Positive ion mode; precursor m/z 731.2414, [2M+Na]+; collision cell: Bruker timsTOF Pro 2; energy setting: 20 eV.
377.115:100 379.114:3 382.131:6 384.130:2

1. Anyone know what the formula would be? C16H22N2O5S
2. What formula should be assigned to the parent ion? C32H44N4NaO10S2+
3. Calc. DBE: 7
